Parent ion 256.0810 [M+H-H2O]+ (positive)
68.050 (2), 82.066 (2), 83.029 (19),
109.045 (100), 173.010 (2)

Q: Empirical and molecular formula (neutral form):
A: C12H16FNO3S
Q: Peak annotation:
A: 109.045 C7H6F+
Q: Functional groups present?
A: alcohol, sulfonamide, benzene ring, piperidine, aryl fluoride
Q: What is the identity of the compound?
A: 1-(4-fluoro-2-methylbenzenesulfonyl)piperidin-4-ol
Q: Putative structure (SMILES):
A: Cc1cc(F)ccc1S(=O)(=O)N1CCC(O)CC1
Q: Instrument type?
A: Bruker timsTOF Pro 2
Q: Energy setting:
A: 40 eV
Q: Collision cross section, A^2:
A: 148.4
